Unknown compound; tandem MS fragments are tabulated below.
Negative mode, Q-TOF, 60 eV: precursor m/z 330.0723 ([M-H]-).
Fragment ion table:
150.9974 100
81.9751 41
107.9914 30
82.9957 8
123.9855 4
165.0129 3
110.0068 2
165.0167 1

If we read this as [M-H]-, the neutral should be 330.0723 + 1.0073 = 331.0796 Da.
Accurate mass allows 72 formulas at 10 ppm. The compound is C16H14FN3O2S (+1.5 ppm, 11 rings plus double bonds).
So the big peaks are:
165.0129 C7H5N2OS-, loss of C9H8FNO
150.9974 C6H3N2OS-, loss of C10H10FNO
Assigned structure O=C(Cn1cnc2ccsc2c1=O)NCCc1ccc(F)cc1; molecular formula C16H14FN3O2S.
